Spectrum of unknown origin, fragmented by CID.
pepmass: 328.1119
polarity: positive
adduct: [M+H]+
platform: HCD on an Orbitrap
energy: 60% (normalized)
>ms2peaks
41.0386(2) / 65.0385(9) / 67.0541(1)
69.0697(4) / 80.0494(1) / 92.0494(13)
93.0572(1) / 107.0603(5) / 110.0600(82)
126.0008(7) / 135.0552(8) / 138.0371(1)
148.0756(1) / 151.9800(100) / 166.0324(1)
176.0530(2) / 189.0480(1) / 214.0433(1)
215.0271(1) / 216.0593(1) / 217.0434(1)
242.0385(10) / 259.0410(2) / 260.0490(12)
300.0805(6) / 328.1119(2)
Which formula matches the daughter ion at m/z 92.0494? C6H6N+
Loss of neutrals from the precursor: C2H4 (ethylene) to 300.0805
Which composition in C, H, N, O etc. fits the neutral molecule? C17H17N3O2S
Key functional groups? pyridine; thiophene; pyrimidine
Compound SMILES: O=c1c2sccc2n(CC2CCC2)c(=O)n1Cc1ccccn1
